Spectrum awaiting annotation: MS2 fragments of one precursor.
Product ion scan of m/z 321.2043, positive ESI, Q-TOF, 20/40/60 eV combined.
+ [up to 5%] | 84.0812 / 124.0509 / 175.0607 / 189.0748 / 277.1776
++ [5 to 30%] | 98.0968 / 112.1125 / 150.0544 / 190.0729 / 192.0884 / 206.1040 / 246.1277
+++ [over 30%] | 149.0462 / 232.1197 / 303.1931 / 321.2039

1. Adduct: [M+H]+
2. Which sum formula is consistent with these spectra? C15H24N6O2
3. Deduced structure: CC1CN(CC(C)(C)O)CCN1c1nc2c(cnn2C)c(=O)[nH]1
4. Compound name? 6-[4-(2-hydroxy-2-methylpropyl)-2-methylpiperazin-1-yl]-1-methyl-1H,4H,5H-pyrazolo[3,4-d]pyrimidin-4-one
